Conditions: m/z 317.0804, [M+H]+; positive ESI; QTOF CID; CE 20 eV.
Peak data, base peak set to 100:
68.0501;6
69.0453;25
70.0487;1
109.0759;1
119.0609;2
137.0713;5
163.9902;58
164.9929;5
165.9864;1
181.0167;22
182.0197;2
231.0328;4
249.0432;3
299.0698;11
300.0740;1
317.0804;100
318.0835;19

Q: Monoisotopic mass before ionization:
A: 316.0727
Q: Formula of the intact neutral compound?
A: C15H13ClN4O2
Q: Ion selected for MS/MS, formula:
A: C15H14ClN4O2+
Q: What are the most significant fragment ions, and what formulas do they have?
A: 299.0698 C15H12ClN4O+; 231.0328 C12H8ClN2O+; 181.0167 C8H6ClN2O+; 163.9902 C8H3ClNO+; 137.0713 C7H9N2O+; 69.0453 C3H5N2+; 68.0501 C4H6N+
Q: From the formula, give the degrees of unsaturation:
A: 11
Q: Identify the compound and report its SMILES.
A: N#Cc1ccc(Cl)c(C(=O)NC2CC(O)C2n2cccn2)c1
